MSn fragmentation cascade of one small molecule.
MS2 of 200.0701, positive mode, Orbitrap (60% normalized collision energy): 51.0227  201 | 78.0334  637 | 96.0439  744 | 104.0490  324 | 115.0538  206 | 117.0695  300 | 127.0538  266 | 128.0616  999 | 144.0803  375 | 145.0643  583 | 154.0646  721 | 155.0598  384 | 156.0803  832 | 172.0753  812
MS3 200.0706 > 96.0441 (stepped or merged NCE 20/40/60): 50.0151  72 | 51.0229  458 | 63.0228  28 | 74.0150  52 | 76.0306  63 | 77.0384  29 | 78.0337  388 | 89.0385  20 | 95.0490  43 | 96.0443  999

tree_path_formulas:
C12H10NO2+ -(C7H4O)-> C5H6NO+
- Which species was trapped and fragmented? [M+H]+
- Proposed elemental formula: C12H9NO2
- SMILES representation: c1(-c2ccccc2)cnccc1C(=O)O
- What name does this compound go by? 3-Phenylisonicotinic acid
